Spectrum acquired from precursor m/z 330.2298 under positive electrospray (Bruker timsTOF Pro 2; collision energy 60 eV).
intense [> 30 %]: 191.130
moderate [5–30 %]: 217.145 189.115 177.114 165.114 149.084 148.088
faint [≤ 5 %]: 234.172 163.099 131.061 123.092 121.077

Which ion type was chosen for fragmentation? [M+H]+. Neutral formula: C18H27N5O. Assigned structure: O=C(C1CCCC1)N1CCN(c2nccc(N3CCCC3)n2)CC1.
